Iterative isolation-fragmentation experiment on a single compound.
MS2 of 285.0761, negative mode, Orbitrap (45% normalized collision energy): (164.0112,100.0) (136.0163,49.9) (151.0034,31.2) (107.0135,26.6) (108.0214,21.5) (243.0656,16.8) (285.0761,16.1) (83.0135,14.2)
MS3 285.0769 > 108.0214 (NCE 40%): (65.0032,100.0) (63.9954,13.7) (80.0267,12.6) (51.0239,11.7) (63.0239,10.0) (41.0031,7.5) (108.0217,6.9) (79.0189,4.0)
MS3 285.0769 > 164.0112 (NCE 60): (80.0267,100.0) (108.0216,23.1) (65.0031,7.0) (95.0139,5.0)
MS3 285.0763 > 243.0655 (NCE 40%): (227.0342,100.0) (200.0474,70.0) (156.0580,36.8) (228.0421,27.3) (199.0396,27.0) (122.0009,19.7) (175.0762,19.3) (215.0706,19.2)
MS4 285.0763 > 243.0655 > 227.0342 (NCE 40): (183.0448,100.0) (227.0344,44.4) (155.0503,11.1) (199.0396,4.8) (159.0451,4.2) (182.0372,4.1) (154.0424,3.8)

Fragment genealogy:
C16H13O5- -(C10H9O3)-> C6H4O2-
C16H13O5- -(C8H9O)-> C8H4O4-
C16H13O5- -(C2H2O)-> C14H11O4- -(CH4)-> C13H7O4-
1. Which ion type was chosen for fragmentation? [M-H]-
2. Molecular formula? C16H14O5
3. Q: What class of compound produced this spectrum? O-methylated flavonoids
4. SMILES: Oc1cc(O)cc2c1C(=O)CC(c1ccc(OC)cc1)O2
5. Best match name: Isosakuranetin
